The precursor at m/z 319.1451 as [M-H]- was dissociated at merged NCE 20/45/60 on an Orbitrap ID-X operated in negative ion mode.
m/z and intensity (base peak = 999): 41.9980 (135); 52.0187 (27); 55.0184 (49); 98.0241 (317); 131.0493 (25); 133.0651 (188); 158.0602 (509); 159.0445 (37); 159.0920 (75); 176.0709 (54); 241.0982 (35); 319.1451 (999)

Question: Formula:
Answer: C20H20N2O2
Question: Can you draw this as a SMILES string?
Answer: O=C(CCC(=O)c1ccccc1)NCCc1c[nH]c2ccccc12
Question: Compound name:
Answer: N-[2-(1H-indol-3-yl)ethyl]-4-oxo-4-phenylbutanamide
